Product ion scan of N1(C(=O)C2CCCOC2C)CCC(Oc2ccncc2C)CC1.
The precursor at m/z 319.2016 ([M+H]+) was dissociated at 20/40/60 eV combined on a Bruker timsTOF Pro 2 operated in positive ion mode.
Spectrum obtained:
-----
84.0815(44.9) (C5H10N+)
99.0815(6.3) (C6H11O+)
110.0611(100.0) (C6H8NO+)
210.1499(16.0) (C12H20NO2+)
236.1294(5.7)
319.2026(22.9) (C18H27N2O3+)
-----
Collision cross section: 188.9
